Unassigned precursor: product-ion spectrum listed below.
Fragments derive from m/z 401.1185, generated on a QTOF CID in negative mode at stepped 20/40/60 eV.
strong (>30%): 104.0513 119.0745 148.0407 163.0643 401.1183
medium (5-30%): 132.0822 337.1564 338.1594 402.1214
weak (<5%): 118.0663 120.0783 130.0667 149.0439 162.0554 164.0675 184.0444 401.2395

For [M-H]- the neutral molecule weighs 401.1185 + 1.0073 = 402.1258.
How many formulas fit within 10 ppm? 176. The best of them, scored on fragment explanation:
C13H22N8O3S2 +0.4 ppm, 90%
C17H23FN2O6S -0.8 ppm, 90%
C20H22N2O5S +2.1 ppm, 90%
Tied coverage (C20H22N2O5S / C13H22N8O3S2). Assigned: C20H22N2O5S | +2.1 ppm | RDBE 11
Observed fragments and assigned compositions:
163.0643 C9H9NO2-, loss of C11H12NO3S
148.0407 C8H6NO2-, loss of C12H15NO3S
132.0822 C9H10N-, loss of C11H11NO5S
119.0745 C8H9N-, loss of C12H12NO5S
104.0513 C7H6N-, loss of C13H15NO5S
Fragment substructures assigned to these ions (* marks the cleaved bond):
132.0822 *N1CCCc2ccccc21
ID: CCNS(=O)(=O)c1ccc(C(=O)OCC(=O)N2CCCc3ccccc32)cc1  FORMULA: C20H22N2O5S
